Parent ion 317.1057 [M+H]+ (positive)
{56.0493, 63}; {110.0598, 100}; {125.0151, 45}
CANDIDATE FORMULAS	C13H18FN2O4P (-1.3 ppm), C17H17ClN2O2 (+1.8 ppm), C14H18ClFN2O3 (-1.8 ppm), C15H22ClO3P (-3.4 ppm); 29 CHNOPSFCl formulas within 5 ppm
FORMULA	C17H17ClN2O2
DIAGNOSTIC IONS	125.0151 = chlorobenzyl
SMILES	n1ccc(OC2CN(C(=O)Cc3ccc(Cl)cc3)C2)cc1C
INSTRUMENT	Orbitrap ID-X
COLLISION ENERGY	60% (normalized)
